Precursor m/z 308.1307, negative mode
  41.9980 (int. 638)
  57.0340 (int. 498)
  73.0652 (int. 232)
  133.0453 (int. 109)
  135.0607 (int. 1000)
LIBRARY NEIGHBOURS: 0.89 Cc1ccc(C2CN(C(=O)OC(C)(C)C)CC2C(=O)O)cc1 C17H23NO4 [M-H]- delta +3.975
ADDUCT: [M-H]-
FORMULA: C16H20FNO4
FRAGMENTS: 133.0453 C9H6F-; 73.0652 C4H9O-; 57.0340 C3H5O-; 41.9980 CNO-
DIAGNOSTIC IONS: 41.9980 = cyanate
CLASS: Pyrrolidines / Phenylpyrrolidines
SMILES: CC(C)(C)OC(=O)N1CC(C(=O)O)C(c2cccc(F)c2)C1
INSTRUMENT: Orbitrap ID-X
COLLISION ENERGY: NCE 60%
